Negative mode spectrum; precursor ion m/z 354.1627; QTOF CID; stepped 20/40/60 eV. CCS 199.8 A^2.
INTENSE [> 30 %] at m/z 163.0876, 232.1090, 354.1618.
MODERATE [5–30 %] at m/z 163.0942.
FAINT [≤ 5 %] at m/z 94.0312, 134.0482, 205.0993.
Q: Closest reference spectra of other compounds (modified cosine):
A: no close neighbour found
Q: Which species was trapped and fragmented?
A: [M-H]-
Q: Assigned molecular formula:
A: C20H22FN3O2
Q: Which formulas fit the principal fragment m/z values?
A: 232.1090 C12H14N3O2-, 205.0993 C11H13N2O2-, 163.0876 C9H11N2O-
Q: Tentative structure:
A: O=C(NC1CC(c2ccccc2F)C1)c1ccc(N2CCOCC2)nc1
